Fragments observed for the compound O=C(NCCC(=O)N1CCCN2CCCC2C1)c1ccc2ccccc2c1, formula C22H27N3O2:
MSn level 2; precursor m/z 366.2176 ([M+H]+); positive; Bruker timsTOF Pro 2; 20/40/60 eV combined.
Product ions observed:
mz=366.219; RelativeIntensity=100; label=C22H28N3O2+
mz=155.050; RelativeIntensity=97; label=C11H7O+
mz=127.055; RelativeIntensity=52; label=C10H7+
mz=141.139; RelativeIntensity=28; label=C8H17N2+
mz=195.150; RelativeIntensity=11; label=C11H19N2O+
mz=112.076; RelativeIntensity=8; label=C6H10NO+
mz=226.087; RelativeIntensity=6; label=C14H12NO2+
mz=98.097; RelativeIntensity=6; label=C6H12N+
